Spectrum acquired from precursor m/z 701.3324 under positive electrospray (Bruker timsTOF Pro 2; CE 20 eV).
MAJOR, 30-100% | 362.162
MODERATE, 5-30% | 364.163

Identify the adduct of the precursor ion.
[2M+Na]+
Elemental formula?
C17H26ClN3O2
Degrees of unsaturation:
6
